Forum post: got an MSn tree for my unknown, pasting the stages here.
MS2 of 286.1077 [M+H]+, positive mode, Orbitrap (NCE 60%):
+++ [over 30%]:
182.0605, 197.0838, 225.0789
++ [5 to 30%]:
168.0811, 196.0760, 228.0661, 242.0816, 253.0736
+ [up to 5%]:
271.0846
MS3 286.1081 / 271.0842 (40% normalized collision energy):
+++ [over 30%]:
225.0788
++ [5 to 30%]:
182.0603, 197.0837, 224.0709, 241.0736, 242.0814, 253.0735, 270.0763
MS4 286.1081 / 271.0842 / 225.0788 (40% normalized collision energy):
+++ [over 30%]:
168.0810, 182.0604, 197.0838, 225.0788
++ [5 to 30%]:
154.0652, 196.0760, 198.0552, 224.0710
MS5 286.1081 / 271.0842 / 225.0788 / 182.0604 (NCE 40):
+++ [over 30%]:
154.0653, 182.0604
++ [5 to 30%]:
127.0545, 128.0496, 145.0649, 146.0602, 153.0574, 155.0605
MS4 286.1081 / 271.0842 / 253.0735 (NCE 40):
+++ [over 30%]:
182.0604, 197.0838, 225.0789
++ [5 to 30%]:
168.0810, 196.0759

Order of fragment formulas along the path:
C16H16NO4+, minus CH3 gives C15H13NO4+, minus CH2O2 gives C14H11NO2+, minus C2H3O gives C12H8NO+
C16H16NO4+, minus CH3 gives C15H13NO4+, minus H2O gives C15H11NO3+
Molecular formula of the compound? C16H15NO4
Which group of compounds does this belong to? Quinolines and derivatives / Benzoquinolines
Enter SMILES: Oc1c(OC)cc2c(c1OC)c(=O)c1ccccc1n2C
